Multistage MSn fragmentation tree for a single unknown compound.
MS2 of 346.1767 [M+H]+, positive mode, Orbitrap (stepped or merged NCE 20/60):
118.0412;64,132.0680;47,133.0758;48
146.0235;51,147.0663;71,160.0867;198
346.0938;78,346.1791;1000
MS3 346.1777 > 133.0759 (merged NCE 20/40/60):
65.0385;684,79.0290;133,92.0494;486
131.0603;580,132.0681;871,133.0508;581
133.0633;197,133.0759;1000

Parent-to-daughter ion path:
C19H20N7+ -(C11H11N5)-> C8H9N2+
formula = C19H19N7
smiles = C1C2CN(c3nccc(C#N)n3)CC2CN1c1nc2ccccc2n1C
